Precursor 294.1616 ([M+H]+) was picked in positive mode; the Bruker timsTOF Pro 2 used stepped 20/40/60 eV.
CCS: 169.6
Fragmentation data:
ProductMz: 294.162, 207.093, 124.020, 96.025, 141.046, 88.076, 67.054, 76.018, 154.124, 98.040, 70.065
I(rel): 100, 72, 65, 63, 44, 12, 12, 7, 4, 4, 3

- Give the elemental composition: C15H20FN3O2
- Predicted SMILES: O=C(NC1CCCC1N1CCC(O)C1)c1cncc(F)c1
